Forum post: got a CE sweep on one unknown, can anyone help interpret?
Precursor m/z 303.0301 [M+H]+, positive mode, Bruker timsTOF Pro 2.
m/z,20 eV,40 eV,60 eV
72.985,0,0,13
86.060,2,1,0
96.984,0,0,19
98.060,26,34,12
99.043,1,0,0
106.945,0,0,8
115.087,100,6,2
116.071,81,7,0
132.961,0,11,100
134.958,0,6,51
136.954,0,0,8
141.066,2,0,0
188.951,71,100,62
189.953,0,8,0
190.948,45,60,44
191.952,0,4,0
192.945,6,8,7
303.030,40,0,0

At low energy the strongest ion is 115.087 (C5H11N2O+), but at high energy 132.961 (C5H3Cl2+) outgrows it.
- Elemental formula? C12H12Cl2N2O3
- Structure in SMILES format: NC(=O)CC1CN(C(=O)c2c(O)cc(Cl)cc2Cl)C1
